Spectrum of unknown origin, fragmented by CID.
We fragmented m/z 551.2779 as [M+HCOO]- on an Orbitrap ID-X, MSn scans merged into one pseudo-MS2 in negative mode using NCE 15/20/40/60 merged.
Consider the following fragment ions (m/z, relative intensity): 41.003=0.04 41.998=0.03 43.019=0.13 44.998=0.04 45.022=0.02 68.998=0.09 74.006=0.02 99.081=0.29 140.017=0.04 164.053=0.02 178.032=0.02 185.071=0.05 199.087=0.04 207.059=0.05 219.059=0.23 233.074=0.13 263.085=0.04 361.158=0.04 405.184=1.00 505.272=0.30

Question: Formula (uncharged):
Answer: C27H42N2O5S
Question: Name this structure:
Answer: Ixabepilone
Question: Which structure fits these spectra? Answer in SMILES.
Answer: CC(=Cc1csc(C)n1)C1CC2OC2(C)CCCC(C)C(O)C(C)C(=O)C(C)(C)C(O)CC(=O)N1
